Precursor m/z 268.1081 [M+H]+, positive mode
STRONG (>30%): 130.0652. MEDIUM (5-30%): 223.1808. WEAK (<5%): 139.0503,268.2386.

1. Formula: C15H13N3O2
2. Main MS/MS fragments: 130.0652 C9H8N+
3. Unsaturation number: 11
4. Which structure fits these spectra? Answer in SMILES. O=C(NCc1cc2ccccc2[nH]1)c1cc[nH]c(=O)c1
5. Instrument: Orbitrap ID-X
6. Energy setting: NCE 20%
